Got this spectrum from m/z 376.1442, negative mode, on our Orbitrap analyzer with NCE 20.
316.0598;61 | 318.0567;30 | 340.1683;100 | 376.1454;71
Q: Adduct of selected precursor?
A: [M+Cl]-
Q: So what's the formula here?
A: C19H23N3O3
Q: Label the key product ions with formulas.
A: 340.1683 C19H22N3O3-
Q: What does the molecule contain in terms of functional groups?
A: amide, benzene ring, pyridine
Q: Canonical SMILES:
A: Cc1cccc(OCC(=O)NCCCNC(=O)c2ccc(C)nc2)c1
